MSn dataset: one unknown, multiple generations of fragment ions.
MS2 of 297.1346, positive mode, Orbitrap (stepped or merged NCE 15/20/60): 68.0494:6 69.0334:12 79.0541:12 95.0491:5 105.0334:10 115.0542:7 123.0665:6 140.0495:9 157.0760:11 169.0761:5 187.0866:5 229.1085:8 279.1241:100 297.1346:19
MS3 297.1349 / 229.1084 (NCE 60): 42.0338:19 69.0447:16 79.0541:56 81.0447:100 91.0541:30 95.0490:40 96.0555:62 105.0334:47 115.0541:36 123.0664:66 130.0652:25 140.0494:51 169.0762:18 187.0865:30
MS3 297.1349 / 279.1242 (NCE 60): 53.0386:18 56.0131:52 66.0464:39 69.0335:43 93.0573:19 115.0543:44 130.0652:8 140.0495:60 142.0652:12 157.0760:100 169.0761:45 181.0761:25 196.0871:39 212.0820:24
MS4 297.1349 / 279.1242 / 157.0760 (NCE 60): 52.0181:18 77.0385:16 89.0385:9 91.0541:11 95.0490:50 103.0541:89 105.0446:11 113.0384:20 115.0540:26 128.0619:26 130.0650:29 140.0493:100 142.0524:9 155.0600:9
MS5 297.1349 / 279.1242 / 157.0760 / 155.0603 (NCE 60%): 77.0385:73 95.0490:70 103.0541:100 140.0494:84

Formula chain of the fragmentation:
C16H17N4O2+, minus C4H4O gives C12H13N4O+
C16H17N4O2+, minus H2O gives C16H15N4O+, minus C6H6N2O gives C10H9N2+, minus H2 gives C10H7N2+
1. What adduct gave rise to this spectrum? [M+H]+
2. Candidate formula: C16H16N4O2
3. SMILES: OC(c1ccccc1)c1cnn(Cc2noc(C3CC3)n2)c1
